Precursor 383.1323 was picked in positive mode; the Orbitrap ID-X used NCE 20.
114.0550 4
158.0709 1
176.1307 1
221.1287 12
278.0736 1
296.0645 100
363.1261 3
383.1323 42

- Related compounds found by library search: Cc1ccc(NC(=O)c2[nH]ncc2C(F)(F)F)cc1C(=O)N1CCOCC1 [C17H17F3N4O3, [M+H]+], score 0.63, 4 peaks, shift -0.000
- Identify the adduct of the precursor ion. [M+H]+
- Neutral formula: C17H17F3N4O3
- MS2 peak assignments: 296.0645 C13H9F3N3O2+, 221.1287 C12H17N2O2+, 114.0550 C5H8NO2+
- Loss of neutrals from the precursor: C4H9NO (morpholine) to 296.0645
- Total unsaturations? 10
- What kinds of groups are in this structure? amide, benzene ring, morpholine, pyrazole, trifluoromethyl
- Proposed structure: Cc1c(NC(=O)c2cc(C(F)(F)F)[nH]n2)cccc1C(=O)N1CCOCC1
